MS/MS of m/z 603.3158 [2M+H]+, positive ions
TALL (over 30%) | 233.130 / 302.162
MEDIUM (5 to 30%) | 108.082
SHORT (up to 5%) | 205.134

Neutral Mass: 301.1539
Formula: C15H19N5O2
Fragments: 302.162 C15H20N5O2+, 233.130 C13H17N2O2+, 108.082 C7H10N+
Rdbe: 9
Groups: amide, secondary amine, pyrrolidine, furan
Smiles: O=C(NC1CCNC12CCC2)c1ccc(Cn2ccnn2)o1
Instrument: Bruker timsTOF Pro 2
Collision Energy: 40 eV
Ccs: 245.3
